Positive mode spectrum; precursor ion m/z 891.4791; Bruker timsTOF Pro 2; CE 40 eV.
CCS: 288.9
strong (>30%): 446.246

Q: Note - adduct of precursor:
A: [2M+H]+
Q: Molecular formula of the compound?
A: C27H31N3O3
